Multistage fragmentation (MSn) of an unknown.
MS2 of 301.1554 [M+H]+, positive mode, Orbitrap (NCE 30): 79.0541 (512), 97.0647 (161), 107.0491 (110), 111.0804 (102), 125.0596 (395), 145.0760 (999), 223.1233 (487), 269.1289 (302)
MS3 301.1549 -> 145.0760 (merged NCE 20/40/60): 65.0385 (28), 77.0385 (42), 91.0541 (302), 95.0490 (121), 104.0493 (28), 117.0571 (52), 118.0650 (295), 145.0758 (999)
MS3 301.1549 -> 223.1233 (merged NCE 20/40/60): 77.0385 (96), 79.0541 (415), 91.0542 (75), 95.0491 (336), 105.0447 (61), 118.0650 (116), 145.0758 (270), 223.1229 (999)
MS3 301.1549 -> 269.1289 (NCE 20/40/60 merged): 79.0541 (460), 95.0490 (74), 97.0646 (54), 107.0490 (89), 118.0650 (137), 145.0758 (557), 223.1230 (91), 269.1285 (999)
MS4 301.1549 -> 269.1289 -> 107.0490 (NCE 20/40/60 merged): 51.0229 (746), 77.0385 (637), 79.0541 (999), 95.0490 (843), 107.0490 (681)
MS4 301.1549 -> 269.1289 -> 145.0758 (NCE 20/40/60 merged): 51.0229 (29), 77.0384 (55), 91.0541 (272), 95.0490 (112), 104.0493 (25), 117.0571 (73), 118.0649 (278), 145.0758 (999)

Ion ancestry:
C17H21N2O3+ -(C8H12O3)-> C9H9N2+
C17H21N2O3+ -(C2H6O3)-> C15H15N2+
C17H21N2O3+ -(CH4O)-> C16H17N2O2+ -(C9H10N2O)-> C7H7O+
C17H21N2O3+ -(CH4O)-> C16H17N2O2+ -(C7H8O2)-> C9H9N2+
FORMULA: C17H20N2O3
SMILES: COC1CCC(C(=O)O)(n2cc(-c3ccccc3)cn2)CC1
